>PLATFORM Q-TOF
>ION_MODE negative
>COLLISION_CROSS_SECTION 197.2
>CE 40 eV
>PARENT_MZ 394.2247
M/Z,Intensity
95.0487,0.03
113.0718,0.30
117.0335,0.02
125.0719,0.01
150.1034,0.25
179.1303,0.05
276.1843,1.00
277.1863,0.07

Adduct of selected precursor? [M-H]-. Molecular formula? C22H29N5O2. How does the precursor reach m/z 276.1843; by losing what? C8H6O. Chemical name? 1-(2-phenylacetyl)-N-(2-{5H,6H,7H,8H,9H-[1,2,4]triazolo[4,3-a]azepin-3-yl}ethyl)pyrrolidine-2-carboxamide. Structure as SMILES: O=C(NCCc1nnc2n1CCCCC2)C1CCCN1C(=O)Cc1ccccc1.
